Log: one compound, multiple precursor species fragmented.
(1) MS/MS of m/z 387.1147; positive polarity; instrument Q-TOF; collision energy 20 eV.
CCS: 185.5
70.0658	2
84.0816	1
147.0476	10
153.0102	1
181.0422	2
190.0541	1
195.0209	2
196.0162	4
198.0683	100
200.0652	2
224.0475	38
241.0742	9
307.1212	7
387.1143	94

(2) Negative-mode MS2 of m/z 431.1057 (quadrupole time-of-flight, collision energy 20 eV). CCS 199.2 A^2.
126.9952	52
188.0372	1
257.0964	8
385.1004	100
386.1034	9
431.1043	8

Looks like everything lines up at 386.1074 from 387.1147 as [M+H]+; 386.1075 from 431.1057 as [M+HCOO]- neutral.
1. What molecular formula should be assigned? C17H23ClN2O4S
2. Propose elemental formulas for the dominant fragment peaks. from the [M+H]+ precursor, 307.1212 C16H20ClN2O2+; 241.0742 C11H14ClN2O2+; 224.0475 C11H11ClNO2+; 198.0683 C10H13ClNO+; 147.0476 C6H11O2S+
3. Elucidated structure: C(C1(CNC(=O)N2CCC(Oc3ccccc3Cl)C2)CC1)S(C)(=O)=O
